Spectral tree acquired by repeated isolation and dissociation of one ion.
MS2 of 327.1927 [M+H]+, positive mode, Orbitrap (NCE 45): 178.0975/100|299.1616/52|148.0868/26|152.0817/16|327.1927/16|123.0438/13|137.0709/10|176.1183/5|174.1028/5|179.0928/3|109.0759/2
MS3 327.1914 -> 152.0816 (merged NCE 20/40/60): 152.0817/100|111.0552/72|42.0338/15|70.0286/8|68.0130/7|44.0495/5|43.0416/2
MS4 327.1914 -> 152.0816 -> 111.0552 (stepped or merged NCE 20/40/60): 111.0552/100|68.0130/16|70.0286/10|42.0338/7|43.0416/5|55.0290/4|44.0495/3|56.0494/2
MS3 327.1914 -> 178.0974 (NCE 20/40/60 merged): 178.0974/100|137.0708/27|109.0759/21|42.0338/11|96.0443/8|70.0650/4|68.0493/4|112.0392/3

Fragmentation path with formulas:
C17H23N6O+ -(C10H13N3)-> C7H10N3O+ -(C2H3N)-> C5H7N2O+
C17H23N6O+ -(C8H11N3)-> C9H12N3O+
1. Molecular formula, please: C17H22N6O
2. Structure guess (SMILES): COc1cc(N2CCN(c3cc(C4CCC4)ncn3)CC2)ncn1
